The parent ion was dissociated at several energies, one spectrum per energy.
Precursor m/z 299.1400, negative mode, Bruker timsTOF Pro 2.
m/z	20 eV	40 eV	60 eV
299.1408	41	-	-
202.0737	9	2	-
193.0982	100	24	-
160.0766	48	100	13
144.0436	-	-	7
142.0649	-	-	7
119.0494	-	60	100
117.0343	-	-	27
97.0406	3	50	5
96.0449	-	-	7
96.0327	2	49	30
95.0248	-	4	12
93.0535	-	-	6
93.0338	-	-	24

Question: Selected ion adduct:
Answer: [M-H]-
Question: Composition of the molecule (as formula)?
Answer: C17H20N2O3
Question: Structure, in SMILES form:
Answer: CC(NC(=O)NC1C=CC(CO)C1)c1cc2ccccc2o1
